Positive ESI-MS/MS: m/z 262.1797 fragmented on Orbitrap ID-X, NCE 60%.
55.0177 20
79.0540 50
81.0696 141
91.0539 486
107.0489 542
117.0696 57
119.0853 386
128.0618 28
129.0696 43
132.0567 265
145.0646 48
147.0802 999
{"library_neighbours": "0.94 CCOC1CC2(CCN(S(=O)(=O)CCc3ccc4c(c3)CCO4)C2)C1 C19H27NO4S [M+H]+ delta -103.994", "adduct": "[M+H]+", "formula": "C16H23NO2", "fragments": "147.0802 C10H11O+; 132.0567 C9H8O+; 119.0853 C9H11+; 107.0489 C7H7O+; 91.0539 C7H7+", "diagnostic_ions": "107.0489 = hydroxybenzyl, 91.0539 = benzyl/tropylium", "groups": "phenol; alcohol; secondary amine; benzene ring", "smiles": "Oc1ccc2c(c1)C(NC1CCC(O)CC1)CCC2"}
